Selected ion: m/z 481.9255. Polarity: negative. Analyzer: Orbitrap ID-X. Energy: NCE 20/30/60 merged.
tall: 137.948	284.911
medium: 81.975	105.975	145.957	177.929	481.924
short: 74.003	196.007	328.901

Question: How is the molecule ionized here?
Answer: [M-H]-
Question: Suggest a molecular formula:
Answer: C18H11Cl2N3O3S3
Question: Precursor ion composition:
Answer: C18H10Cl2N3O3S3-
Question: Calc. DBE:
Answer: 14
Question: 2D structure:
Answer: CS(=O)(=O)c1ccc(NC(=O)c2cc(C#N)c(Sc3c(Cl)cncc3Cl)s2)cc1
